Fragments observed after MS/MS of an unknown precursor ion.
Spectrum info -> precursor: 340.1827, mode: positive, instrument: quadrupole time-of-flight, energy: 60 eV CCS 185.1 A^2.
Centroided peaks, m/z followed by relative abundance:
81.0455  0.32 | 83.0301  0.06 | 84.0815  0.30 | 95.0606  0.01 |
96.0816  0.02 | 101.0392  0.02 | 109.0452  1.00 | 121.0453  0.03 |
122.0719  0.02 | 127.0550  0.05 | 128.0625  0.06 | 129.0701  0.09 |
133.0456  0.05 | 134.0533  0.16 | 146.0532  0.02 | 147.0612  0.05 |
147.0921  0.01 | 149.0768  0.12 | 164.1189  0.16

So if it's [M+H]+, the molecule itself is 340.1827 - 1.0073 = 339.1754 Da.
Mass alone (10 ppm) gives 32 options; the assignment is C20H22FN3O, error +2.2 ppm, RDBE 11.
Product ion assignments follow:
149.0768 C10H10F+, loss of C10H13N3O
147.0612 C10H8F+, loss of C10H15N3O
134.0533 C9H7F+, loss of C11H16N3O
133.0456 C9H6F+, loss of C11H17N3O
129.0701 C10H9+, loss of C10H14FN3O
109.0452 C7H6F+, loss of C13H17N3O; fluorobenzyl
84.0815 C5H10N+, loss of C15H13FN2O; tetrahydropyridinium (piperidine type)
Possible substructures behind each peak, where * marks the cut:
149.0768 *C1CC(c2ccc(F)cc2)C1
147.0612 *C1CC(c2ccc(F)cc2)C1
134.0533 *CC(C*)c1ccc(F)cc1
133.0456 *CC(C*)c1ccc(F)cc1
Structure: n1cccnc1C1CCCCN1C(=O)C1CC(c2ccc(F)cc2)C1 (C20H22FN3O).
